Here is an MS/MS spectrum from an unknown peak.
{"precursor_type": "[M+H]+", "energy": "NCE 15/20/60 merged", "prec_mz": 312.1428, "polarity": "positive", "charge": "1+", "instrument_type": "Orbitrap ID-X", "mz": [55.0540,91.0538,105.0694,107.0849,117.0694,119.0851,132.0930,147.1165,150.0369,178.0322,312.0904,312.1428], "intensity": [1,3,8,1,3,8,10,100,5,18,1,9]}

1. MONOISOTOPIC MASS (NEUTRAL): 311.1344
2. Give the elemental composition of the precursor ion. C19H22NOS+
3. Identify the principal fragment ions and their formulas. 178.0322 C9H8NOS+; 150.0369 C8H8NS+; 147.1165 C11H15+; 132.0930 C10H12+; 119.0851 C9H11+
4. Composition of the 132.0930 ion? C10H12+
5. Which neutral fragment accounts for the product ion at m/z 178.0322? C10H14
6. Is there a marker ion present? 91.0538 = benzyl/tropylium
7. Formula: C19H21NOS
8. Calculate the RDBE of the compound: 10
9. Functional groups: lactam; thioether; benzene ring
10. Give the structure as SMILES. CC(C)(C)c1ccc(CN2C(=O)CSc3ccccc32)cc1
